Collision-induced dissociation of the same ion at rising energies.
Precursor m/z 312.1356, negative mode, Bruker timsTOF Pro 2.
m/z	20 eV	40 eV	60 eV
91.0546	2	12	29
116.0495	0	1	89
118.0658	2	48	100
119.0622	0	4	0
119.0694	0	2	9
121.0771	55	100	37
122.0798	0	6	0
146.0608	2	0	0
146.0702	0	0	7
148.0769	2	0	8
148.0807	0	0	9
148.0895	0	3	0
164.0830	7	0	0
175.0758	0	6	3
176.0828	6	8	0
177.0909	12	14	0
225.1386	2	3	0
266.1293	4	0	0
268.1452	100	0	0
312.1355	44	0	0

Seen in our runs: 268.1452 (C16H18N3O-) tops the low-energy scan, 118.0658 (C8H8N-) tops the high-energy scan.
1. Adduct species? [M-H]-
2. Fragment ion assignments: 268.1452 C16H18N3O-, 121.0771 C7H9N2-, 118.0658 C8H8N-, 116.0495 C8H6N-, 91.0546 C7H7-
3. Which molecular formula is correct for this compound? C17H19N3O3
4. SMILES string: CCc1nnc(C)cc1C(=O)NC(Cc1ccccc1)C(=O)O
